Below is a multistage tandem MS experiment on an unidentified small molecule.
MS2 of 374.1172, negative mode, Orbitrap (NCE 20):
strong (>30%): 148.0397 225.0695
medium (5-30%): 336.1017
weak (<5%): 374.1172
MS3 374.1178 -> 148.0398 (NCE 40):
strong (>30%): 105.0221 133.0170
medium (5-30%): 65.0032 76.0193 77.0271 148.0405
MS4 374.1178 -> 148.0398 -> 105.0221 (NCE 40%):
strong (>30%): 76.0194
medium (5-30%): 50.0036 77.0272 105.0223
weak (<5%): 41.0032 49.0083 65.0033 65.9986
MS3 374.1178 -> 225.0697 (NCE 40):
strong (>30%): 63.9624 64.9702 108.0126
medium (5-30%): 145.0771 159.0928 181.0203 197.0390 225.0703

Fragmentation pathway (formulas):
C18H20N3O4S- -(C10H14N2O2S)-> C8H6NO2- -(C2H3O)-> C6H3NO-
C18H20N3O4S- -(C8H7NO2)-> C10H13N2O2S-
1. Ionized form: [M-H]-
2. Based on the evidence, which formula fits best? C18H21N3O4S
3. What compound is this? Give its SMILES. c1cc2c(cc1S(=O)(=O)NCC)N(C(=O)Cc1ccc(OC)cn1)CC2
